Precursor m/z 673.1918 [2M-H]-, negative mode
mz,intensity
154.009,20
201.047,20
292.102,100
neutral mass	337.0984
formula	C16H19NO5S
fragments	292.102 C15H18NO3S-; 154.009 C7H6O2S-
groups	carboxylic acid, sulfonamide, benzene ring
name	2-[4-({4-oxatricyclo[4.2.1.0,3,7]nonan-2-yl}sulfamoyl)phenyl]acetic acid
smiles	O=C(O)Cc1ccc(S(=O)(=O)NC2C3CC4COC2C4C3)cc1
instrument	Bruker timsTOF Pro 2
collision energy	60 eV
ccs	240.6
